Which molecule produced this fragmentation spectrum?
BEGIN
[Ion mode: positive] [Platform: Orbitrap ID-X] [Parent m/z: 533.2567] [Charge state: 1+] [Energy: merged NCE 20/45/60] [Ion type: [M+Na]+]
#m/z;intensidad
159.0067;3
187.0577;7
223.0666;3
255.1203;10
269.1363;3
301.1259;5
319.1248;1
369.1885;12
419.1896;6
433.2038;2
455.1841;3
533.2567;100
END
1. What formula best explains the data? C23H42O12
2. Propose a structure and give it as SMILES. CCC(C)C(O)C(=O)OC(C(=O)OC(C(=O)OCC(O)C(O)C(O)C(O)CO)C(C)CC)C(C)C
